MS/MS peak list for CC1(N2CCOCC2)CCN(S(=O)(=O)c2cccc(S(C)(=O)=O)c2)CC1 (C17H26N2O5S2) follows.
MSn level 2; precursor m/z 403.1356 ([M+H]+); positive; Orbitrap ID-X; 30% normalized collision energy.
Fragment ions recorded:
88.0754 [1000] C4H10NO+ | 248.0044 [199] C8H10NO4S2+ | 316.0669 [474] C13H18NO4S2+ | 403.1352 [113] C17H27N2O5S2+
